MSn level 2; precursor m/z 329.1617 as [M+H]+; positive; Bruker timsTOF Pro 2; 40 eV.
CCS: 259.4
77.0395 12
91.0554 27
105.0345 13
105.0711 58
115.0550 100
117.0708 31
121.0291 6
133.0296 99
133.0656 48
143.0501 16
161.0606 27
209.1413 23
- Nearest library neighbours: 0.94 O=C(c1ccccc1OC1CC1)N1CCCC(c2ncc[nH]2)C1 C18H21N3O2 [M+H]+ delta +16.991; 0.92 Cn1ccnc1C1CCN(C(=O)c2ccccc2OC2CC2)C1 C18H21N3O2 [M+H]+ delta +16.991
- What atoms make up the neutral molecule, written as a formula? C17H20N4O3
- Are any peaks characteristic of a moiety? 105.0345 = benzoyl, 77.0395 = phenyl
- Substructure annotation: amide, methoxy, benzene ring, pyrrolidine
- Compound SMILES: C1C(OC)C(c2c[nH]nn2)CN1C(=O)c1ccccc1OC1CC1
